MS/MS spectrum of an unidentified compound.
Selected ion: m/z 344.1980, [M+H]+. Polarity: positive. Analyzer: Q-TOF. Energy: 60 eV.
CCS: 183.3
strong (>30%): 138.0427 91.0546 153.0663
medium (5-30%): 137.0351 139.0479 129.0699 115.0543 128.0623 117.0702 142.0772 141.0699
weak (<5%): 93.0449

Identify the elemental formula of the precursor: C19H26N3O3+. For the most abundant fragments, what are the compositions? 153.0663 C7H9N2O2+; 138.0427 C6H6N2O2+; 91.0546 C7H7+. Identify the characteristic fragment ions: 91.0546 = benzyl/tropylium. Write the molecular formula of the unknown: C19H25N3O3. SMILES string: COc1c(C(=O)N2CCC(c3ccccc3)C(CO)C2)c(C)nn1C. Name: [(3R,4R)-1-(5-methoxy-1,3-dimethyl-1H-pyrazole-4-carbonyl)-4-phenylpiperidin-3-yl]methanol.
